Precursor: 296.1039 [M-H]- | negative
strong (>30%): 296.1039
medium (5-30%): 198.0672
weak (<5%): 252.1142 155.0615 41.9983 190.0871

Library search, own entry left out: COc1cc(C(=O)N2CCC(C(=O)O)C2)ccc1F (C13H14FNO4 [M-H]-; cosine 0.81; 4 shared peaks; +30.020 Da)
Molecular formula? C16H15N3O3
Product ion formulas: 252.1142 C15H14N3O-, 198.0672 C11H8N3O-
Moieties: carboxylic acid; amide; pyridine
Compound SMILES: O=C(NCC1(C(=O)O)CC1)c1ccc(-c2ccccn2)nc1
Which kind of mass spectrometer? Orbitrap ID-X
Which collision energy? 20% (normalized)
